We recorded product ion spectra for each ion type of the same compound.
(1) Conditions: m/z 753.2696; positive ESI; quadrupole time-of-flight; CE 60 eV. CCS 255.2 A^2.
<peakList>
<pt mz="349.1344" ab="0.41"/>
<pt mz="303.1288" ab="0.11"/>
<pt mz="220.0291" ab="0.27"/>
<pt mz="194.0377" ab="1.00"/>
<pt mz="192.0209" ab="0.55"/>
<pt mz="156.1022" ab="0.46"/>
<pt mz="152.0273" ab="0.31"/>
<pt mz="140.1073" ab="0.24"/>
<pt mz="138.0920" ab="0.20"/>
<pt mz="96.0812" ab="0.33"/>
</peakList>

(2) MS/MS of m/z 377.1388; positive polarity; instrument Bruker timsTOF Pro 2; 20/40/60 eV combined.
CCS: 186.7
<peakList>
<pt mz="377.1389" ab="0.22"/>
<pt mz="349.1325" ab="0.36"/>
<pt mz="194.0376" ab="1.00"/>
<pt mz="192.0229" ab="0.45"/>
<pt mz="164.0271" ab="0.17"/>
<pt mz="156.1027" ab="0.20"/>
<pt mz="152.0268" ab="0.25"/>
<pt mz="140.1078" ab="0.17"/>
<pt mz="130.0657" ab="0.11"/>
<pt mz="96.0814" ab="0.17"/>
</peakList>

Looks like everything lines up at 376.1312 from 753.2696 as [2M+H]+; 376.1315 from 377.1388 as [M+H]+ neutral.
Q: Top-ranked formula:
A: C18H21ClN4O3
Q: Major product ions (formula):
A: from the [2M+H]+ precursor, 156.1022 C8H14NO2+; 140.1073 C8H14NO+; 138.0920 C8H12NO+; 96.0812 C6H10N+
Q: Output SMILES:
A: Cc1c(C(=O)N2CCCC(CCC(=O)O)C2)nnn1-c1ccccc1Cl
